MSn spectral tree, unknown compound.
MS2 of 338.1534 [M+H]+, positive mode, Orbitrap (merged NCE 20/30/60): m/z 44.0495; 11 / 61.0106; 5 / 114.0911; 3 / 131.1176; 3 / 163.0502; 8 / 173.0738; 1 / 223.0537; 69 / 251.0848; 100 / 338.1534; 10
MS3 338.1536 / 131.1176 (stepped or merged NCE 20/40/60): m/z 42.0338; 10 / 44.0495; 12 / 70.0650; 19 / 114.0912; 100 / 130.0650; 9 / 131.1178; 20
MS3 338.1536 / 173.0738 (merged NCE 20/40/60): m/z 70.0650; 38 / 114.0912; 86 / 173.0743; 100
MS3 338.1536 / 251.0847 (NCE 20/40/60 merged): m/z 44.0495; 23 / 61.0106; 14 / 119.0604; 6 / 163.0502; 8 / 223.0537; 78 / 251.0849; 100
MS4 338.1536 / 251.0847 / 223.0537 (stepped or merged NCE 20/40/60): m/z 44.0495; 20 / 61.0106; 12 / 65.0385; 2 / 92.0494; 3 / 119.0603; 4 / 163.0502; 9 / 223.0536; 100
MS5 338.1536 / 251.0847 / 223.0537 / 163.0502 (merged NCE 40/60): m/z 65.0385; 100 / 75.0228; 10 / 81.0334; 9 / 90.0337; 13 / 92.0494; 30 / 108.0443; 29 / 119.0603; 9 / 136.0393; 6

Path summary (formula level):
C16H24N3O3S+, minus C10H9NO2S gives C6H15N2O+
C16H24N3O3S+, minus C9H11NO2 gives C7H13N2OS+
C16H24N3O3S+, minus C4H9NO gives C12H15N2O2S+, minus C2H4 gives C10H11N2O2S+, minus C2H4S gives C8H7N2O2+
- Molecular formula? C16H23N3O3S
- Tentative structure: CCOC(=O)c1ccc(NC(=S)NCCN2CCOCC2)cc1
